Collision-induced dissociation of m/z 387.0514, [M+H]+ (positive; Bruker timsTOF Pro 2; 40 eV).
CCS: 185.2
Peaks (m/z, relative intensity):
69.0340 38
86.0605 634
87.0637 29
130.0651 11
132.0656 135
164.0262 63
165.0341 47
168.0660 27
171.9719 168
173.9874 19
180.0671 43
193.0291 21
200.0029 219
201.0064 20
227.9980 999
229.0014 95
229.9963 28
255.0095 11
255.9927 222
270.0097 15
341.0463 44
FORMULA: C16H16Cl2N2O5
SMILES: O=C(O)C1CN(C(=O)C2CCN(c3cc(Cl)ccc3Cl)C2=O)CCO1
